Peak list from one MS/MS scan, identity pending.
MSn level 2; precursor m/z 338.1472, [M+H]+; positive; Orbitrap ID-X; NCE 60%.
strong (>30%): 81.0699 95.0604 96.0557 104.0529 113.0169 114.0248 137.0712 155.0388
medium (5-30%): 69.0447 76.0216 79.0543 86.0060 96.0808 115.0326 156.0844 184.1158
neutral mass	337.1395
precursor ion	C15H24N5S2+
fragments	155.0388 C5H7N4S+; 104.0529 C4H10NS+; 86.0060 C3H4NS+; 81.0699 C6H9+; 79.0543 C6H7+
formula	C15H23N5S2
rdbe	7
groups	tertiary amine, thioether, imidazole
smiles	Cc1cn2nc(NCC3(N4CCSCC4)CCCC3)sc2n1
